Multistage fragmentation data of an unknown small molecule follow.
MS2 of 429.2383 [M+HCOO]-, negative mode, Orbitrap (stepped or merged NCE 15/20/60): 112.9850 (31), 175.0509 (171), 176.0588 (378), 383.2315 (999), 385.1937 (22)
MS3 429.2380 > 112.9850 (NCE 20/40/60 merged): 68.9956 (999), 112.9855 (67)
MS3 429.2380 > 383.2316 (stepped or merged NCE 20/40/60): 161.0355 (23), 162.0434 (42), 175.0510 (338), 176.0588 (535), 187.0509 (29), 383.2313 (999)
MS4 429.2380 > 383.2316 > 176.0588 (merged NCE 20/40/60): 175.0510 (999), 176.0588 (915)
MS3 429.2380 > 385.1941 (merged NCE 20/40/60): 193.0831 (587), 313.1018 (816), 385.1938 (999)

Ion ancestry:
C24H33N2O5- -(CH2O2)-> C23H31N2O3- -(C14H23O)-> C9H8N2O2-
- Empirical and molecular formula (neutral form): C23H32N2O3
- Name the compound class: Isoindoles
- Identify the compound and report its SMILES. CC1CCC2C(C)(C)C(O)CCC2(C)C12Cc1c(O)cc3c(c1O2)C(N)=NC3
